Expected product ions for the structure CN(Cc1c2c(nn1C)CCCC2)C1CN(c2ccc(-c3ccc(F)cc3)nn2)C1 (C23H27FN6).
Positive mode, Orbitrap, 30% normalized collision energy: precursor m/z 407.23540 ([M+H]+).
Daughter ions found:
ms2 <- data.frame(mz = c(149.10692, 192.14938, 228.09341, 407.23770),
  intensity = c(100, 12, 16, 13))
